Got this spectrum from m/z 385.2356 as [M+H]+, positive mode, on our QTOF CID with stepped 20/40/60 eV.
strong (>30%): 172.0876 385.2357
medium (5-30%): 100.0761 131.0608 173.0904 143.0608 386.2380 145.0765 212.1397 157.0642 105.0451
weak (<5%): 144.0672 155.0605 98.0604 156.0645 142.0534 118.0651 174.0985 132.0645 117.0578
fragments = 172.0876 C10H10N3+; 131.0608 C8H7N2+; 100.0761 C5H10NO+
formula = C20H28N6O2
rdbe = 10
smiles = Cn1cc(CN2CCN(C(=O)CN3CCOCC3)CC2)c(-c2cccnc2)n1
